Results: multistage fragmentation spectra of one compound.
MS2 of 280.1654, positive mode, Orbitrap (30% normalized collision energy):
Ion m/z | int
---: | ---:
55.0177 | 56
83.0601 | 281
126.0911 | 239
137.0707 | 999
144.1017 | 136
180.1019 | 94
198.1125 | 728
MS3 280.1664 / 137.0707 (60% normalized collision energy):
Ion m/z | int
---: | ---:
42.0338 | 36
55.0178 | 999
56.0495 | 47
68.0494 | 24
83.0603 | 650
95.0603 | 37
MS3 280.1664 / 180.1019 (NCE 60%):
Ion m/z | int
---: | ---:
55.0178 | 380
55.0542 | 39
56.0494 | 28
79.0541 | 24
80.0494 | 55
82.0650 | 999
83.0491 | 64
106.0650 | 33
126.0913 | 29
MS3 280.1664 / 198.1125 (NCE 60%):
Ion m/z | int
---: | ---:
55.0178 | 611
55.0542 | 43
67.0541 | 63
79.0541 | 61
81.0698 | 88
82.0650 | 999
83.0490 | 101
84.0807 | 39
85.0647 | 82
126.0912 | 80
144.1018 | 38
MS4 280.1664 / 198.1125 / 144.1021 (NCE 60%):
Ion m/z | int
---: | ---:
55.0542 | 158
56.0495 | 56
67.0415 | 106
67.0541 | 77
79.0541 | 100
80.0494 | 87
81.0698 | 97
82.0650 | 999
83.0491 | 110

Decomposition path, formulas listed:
C14H22N3O3+, minus C7H13NO2 gives C7H9N2O+
C14H22N3O3+, minus C4H8N2O gives C10H14NO2+
C14H22N3O3+, minus C4H6N2 gives C10H16NO3+, minus C3H2O gives C7H14NO2+
{"adduct": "[M+H]+", "formula": "C14H21N3O3", "smiles": "Cc1cnn(CCC(=O)N2CCC(CC(=O)O)CC2)c1"}
